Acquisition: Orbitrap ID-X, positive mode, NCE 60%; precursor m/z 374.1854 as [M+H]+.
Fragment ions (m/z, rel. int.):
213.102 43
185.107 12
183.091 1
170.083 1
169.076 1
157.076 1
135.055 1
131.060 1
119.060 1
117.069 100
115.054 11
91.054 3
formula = C23H23N3O2
groups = amide, lactam, benzene ring
smiles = O=C(CN1C(=O)C2CCCC2=Nc2ccccc21)NC1CCc2ccccc21
